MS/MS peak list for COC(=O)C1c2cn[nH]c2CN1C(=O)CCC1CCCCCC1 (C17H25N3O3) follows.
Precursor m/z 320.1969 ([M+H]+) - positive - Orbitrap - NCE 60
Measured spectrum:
abundant:
108.055
less abundant:
55.054, 67.054, 69.070, 79.054, 81.045, 81.070, 93.070, 107.085, 168.077
low abundance:
54.034, 91.054, 99.055, 111.055, 135.117, 140.058
